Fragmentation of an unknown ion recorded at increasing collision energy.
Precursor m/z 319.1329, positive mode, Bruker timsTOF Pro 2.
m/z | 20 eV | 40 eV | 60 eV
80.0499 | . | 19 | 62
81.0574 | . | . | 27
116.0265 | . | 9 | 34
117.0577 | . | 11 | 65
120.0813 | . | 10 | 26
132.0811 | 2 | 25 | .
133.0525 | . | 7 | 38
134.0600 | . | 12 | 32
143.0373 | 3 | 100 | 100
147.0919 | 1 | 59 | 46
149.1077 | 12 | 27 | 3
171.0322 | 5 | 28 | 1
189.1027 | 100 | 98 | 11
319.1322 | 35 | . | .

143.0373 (C6H8ClN2+) becomes the base peak at high energy, while 189.1027 (C11H13N2O+) holds that role at low energy.
1. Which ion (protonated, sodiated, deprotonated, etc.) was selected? [M+H]+
2. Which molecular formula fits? C16H19ClN4O
3. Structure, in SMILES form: n1c(C)c(Cl)c(C)n1CC(=O)N1CCCC1c1ccccn1
4. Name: 2-(4-chloro-3,5-dimethyl-1H-pyrazol-1-yl)-1-[2-(pyridin-2-yl)pyrrolidin-1-yl]ethan-1-one
